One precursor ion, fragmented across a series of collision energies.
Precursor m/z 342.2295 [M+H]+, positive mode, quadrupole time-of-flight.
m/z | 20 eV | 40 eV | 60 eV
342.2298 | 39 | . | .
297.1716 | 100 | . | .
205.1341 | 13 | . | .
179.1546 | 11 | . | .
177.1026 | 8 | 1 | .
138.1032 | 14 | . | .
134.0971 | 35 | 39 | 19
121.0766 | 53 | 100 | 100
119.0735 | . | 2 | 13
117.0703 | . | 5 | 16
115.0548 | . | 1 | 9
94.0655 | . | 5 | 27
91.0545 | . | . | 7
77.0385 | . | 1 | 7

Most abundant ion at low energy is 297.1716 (C17H21N4O+); at high energy it is 121.0766 (C7H9N2+).
Exercise: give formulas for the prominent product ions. 297.1716 C17H21N4O+, 205.1341 C12H17N2O+, 179.1546 C11H19N2+, 138.1032 C7H12N3+, 134.0971 C9H12N+, 121.0766 C7H9N2+, 117.0703 C9H9+, 94.0655 C6H8N+
Which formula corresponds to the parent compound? C19H27N5O
Please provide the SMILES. Cc1ccc(C(CNC(=O)NC2CCCc3cn[nH]c32)N(C)C)cc1
